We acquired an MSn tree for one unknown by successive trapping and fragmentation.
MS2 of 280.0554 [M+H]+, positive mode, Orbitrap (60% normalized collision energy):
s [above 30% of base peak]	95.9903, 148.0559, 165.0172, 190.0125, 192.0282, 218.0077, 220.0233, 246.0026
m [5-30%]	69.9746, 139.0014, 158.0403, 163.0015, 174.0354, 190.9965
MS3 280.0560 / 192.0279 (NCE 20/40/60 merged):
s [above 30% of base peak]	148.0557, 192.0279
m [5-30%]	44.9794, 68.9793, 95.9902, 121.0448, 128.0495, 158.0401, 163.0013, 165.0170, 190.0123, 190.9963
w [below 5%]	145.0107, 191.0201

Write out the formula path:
C12H11FN3O2S+, minus C2H4N2O2 gives C10H7FNS+
FORMULA	C12H10FN3O2S
SMILES	NC(=O)Nc1sc(-c2ccc(F)cc2)cc1C(N)=O
NAME	TPCA-1
